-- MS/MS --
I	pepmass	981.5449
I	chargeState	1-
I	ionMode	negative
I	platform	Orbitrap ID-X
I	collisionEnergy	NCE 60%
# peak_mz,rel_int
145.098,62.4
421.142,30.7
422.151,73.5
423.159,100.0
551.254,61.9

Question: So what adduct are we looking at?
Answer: [M+HCOO]-
Question: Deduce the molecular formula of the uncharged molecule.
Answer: C52H72N8O8
Question: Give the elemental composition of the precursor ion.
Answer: C53H73N8O10-
Question: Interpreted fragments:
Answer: 145.098 C6H13N2O2-
Question: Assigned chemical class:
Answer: Benzenoids / Phenol ethers
Question: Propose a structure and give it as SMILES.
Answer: CN(C)CCNC(=O)COc1c2cccc1Cc1cccc(c1OCC(=O)NCCN(C)C)Cc1cccc(c1OCC(=O)NCCN(C)C)Cc1cccc(c1OCC(=O)NCCN(C)C)C2
